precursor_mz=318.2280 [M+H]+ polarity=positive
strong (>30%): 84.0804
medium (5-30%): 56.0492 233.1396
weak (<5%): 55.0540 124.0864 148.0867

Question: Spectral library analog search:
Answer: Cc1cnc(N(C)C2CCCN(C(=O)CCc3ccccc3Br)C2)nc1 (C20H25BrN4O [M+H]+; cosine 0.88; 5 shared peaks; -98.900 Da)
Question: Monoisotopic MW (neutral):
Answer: 317.2216
Question: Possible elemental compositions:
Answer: C17H35NS2 (-1.2 ppm), C12H27F4N5 (+1.5 ppm), C16H31NO5 (+1.6 ppm), C17H27N5O (-2.6 ppm)
Question: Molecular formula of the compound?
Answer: C17H27N5O
Question: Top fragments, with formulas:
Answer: 233.1396 C12H17N4O+, 84.0804 C5H10N+, 56.0492 C3H6N+
Question: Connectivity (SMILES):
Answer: n1cc(C)cnc1N(C)C1CCCN(C(=O)NC2CCCC2)C1
Question: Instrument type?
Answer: Orbitrap ID-X
Question: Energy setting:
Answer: 60% (normalized)
